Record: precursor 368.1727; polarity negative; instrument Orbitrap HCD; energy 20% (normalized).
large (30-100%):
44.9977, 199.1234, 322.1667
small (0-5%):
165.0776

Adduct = [M+HCOO]-
Formula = C18H21N5O
Precursor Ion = C19H22N5O3-
Fragments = 322.1667 C18H20N5O-, 199.1234 C13H15N2-, 165.0776 C7H9N4O-
Smiles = CC1=Nc2ccccc2C12CCN(C(=O)Nc1cnn(C)c1)CC2
